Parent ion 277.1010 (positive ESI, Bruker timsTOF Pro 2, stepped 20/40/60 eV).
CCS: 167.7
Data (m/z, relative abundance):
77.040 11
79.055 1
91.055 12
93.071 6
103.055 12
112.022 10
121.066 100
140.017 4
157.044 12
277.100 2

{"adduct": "[M+H]+", "formula": "C14H16N2O2S", "name": "2-(2-methyl-1,3-thiazol-4-yl)-N-(4,5,6,7-tetrahydro-1-benzofuran-4-yl)acetamide", "smiles": "Cc1nc(CC(=O)NC2CCCc3occc32)cs1"}
